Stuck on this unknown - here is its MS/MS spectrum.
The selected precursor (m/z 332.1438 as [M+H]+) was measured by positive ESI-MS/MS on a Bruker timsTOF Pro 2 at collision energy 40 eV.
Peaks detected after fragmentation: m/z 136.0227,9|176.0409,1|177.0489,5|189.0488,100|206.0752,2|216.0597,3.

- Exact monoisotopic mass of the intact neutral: 331.1354
- Report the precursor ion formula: C17H22N3O2S+
- Main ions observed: 189.0488 C10H9N2S+; 177.0489 C9H9N2S+
- Chemical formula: C17H21N3O2S
- Degrees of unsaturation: 9
- Does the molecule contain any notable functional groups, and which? amide, pyridine, thiazole
- SMILES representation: O=C(COC1CCCC1)NCCc1nc(-c2ccccn2)cs1
